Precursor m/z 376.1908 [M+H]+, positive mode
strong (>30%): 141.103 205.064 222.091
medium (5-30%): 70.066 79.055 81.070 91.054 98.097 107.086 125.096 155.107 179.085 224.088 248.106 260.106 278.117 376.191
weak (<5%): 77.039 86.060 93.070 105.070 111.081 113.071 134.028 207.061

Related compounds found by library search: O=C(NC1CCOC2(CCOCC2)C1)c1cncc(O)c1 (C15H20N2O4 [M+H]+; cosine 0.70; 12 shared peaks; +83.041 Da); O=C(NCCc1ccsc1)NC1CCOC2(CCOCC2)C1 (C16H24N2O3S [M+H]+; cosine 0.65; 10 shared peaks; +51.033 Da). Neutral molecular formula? C16H29N3O5S. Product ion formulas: 278.117 C10H20N3O4S+, 205.064 C7H13N2O3S+, 179.085 C6H15N2O2S+, 141.103 C7H13N2O+, 98.097 C6H12N+. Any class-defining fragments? 70.066 = pyrrolinium (proline/pyrrolidine immonium). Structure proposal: CCNS(=O)(=O)C1CCN(C(=O)NC2CCOC3(CCOCC3)C2)C1. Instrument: Bruker timsTOF Pro 2. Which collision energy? stepped 20/40/60 eV. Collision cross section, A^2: 185.9.
